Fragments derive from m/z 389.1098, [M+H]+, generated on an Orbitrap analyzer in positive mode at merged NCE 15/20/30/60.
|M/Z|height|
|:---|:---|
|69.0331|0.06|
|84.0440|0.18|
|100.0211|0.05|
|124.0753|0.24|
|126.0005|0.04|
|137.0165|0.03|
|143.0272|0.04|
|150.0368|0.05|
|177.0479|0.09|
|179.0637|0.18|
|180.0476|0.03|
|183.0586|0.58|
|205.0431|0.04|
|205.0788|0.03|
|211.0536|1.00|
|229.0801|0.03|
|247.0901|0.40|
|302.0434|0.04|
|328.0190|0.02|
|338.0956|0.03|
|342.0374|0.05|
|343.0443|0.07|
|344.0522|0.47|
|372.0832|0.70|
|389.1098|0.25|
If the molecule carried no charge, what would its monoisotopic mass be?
388.1028
Formula:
C18H20N4O2S2
Determine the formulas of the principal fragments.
372.0832 C18H18N3O2S2+; 211.0536 C9H11N2O2S+; 183.0586 C8H11N2OS+
Which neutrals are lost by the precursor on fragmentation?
H3N (ammonia) to 372.0832
Give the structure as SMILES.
CCC(Sc1nc(=O)cc(C)[nH]1)C(=O)Nc1sc2c(c1C#N)CCCC2
